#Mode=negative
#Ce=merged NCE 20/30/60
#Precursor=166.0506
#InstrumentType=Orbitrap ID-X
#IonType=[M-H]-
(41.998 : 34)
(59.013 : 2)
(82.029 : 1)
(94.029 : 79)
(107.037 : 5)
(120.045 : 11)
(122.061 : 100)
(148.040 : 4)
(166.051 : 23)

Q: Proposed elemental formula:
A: C8H9NO3
Q: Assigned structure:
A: O=C(O)CCc1ccc(=O)[nH]c1
